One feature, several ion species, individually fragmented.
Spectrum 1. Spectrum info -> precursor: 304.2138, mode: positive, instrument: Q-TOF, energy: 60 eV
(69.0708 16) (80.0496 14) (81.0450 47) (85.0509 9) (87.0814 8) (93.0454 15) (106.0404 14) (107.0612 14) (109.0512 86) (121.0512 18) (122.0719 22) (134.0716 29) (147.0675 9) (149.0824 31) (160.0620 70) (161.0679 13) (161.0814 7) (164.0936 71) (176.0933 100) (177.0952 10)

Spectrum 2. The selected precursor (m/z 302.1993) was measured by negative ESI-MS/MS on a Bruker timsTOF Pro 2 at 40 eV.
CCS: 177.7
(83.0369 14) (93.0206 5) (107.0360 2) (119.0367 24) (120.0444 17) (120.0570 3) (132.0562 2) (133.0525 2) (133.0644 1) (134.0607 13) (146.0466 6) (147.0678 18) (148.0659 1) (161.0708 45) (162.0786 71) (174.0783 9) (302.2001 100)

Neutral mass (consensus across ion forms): 303.2065 from 304.2138 as [M+H]+; 303.2066 from 302.1993 as [M-H]-
formula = C16H25N5O
fragments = from the [M+H]+ precursor, 176.0933 C8H10N5+; 164.0936 C7H10N5+; 160.0620 C7H6N5+; 149.0824 C7H9N4+; 69.0708 C5H9+
smiles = Cc1nc2ncnn2c(NCC2CCOC2C(C)(C)C)c1C
